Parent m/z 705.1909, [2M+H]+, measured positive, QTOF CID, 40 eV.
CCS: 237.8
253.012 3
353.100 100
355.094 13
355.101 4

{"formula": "C16H20N2O3S2"}
